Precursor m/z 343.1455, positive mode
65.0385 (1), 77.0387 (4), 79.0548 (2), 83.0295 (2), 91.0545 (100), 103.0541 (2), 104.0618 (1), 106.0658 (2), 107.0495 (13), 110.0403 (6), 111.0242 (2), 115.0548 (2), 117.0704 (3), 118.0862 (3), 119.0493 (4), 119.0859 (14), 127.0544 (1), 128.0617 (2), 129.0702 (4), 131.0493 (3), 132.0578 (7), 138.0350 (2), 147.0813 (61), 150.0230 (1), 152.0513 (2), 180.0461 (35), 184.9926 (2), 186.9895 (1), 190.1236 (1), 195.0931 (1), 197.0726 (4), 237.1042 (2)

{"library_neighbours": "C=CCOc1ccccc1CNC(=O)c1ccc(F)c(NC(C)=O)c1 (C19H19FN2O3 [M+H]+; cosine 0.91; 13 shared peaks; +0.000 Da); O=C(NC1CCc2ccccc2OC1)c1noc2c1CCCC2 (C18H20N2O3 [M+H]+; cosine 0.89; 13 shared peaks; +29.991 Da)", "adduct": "[M+H]+", "candidate_formulas": "C19H19FN2O3 (+0.7 ppm), C16H20F2N2O4 (-2.6 ppm), C11H24ClFN6OS (-6.6 ppm); 65 CHNOPSFCl formulas within 10 ppm", "formula": "C19H19FN2O3", "diagnostic_ions": "91.0545 = benzyl/tropylium, 77.0387 = phenyl", "rdbe": "11", "smiles": "C=CCOc1ccccc1CNC(=O)c1cc(NC(C)=O)ccc1F", "name": "5-acetamido-2-fluoro-N-{[2-(prop-2-en-1-yloxy)phenyl]methyl}benzamide", "instrument": "Bruker timsTOF Pro 2", "collision_energy": "stepped 20/40/60 eV", "ccs": "180.9"}
